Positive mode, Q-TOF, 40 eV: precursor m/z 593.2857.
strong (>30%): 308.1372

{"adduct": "[2M+Na]+", "formula": "C16H19N3O2", "precursor_ion": "C32H38N6NaO4+", "fragments": "308.1372 C16H19N3NaO2+"}
